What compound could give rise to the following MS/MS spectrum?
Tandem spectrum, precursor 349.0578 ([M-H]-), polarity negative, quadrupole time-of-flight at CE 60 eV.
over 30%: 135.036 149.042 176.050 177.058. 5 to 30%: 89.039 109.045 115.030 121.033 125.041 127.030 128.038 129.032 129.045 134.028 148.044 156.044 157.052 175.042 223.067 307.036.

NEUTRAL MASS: 350.0649
PRECURSOR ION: C15H11F2N4O2S-
FORMULA: C15H12F2N4O2S
RDBE: 11
SMILES: Cc1ccc(S(=O)(=O)Nc2cc(-c3nc[nH]n3)ccc2F)cc1F
